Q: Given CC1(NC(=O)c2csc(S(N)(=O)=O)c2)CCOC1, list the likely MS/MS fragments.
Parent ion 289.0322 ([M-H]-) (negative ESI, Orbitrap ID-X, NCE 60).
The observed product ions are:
56.980:27 61.970:101[NOS-] 63.962:38[O2S-] 77.965:515[NO2S-] 79.981:290[H2NO2S-] 80.980:999[C4HS-] 82.996:99[C4H3S-]
